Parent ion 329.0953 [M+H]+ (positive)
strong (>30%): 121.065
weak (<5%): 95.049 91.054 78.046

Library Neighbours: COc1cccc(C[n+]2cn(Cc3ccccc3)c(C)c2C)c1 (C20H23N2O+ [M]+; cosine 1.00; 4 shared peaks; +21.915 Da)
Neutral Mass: 328.0882
Formula: C17H16N2O3S
Smiles: c1ccsc1-c1cc(CC(=O)NCc2ccccc2OC)no1
Instrument: Orbitrap ID-X
Collision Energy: merged NCE 15/20/60
